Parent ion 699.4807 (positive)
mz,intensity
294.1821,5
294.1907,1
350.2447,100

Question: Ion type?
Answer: [2M+H]+
Question: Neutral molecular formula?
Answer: C19H31N3O3
Question: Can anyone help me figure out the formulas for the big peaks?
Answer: 350.2447 C19H32N3O3+; 294.1821 C15H24N3O3+
Question: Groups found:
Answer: secondary amine; carbamate
Question: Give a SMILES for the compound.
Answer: Cc1noc(C)c1CNC1CCC2(CC1)CN(C(=O)OC(C)(C)C)C2
Question: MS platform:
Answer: Bruker timsTOF Pro 2
Question: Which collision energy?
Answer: 20 eV
Question: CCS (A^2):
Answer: 268.1
